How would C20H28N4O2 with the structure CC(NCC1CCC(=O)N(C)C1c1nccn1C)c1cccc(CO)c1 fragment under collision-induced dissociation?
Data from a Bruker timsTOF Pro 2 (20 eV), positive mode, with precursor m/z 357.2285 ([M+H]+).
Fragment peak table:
high (above 30% of base peak): 163.088	194.130	223.156	357.229 | mid (5-30%): 83.061	135.081	164.097	192.114 | low (below 5%): 105.071	206.130	326.186	339.218
Ion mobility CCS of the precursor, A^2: 182.7
